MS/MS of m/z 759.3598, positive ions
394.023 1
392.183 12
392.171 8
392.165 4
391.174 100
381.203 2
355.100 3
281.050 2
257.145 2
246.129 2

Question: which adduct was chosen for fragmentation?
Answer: [2M+Na]+
Question: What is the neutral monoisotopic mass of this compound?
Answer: 368.1848
Question: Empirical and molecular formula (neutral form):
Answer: C20H24N4O3
Question: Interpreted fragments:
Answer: 391.174 C20H24N4NaO3+
Question: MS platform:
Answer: Bruker timsTOF Pro 2
Question: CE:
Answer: 20/40/60 eV combined
Question: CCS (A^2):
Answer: 266.6
